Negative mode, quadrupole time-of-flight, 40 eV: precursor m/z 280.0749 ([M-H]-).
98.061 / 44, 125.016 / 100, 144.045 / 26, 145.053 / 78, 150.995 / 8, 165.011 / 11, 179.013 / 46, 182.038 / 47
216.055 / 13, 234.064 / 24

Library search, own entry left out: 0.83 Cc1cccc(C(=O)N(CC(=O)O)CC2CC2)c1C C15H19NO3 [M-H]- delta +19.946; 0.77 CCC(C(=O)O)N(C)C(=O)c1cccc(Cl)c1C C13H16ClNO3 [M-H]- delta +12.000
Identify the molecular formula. C14H16ClNO3
Q: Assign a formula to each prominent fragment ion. 182.038 C9H9ClNO-, 145.053 C9H7NO-, 144.045 C9H6NO-, 125.016 C7H6Cl-, 98.061 C5H8NO-
Which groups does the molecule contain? carboxylic acid; amide; benzene ring; aryl chloride
Propose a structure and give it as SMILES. Cc1c(Cl)cccc1C(=O)N(CC(=O)O)CC1CC1
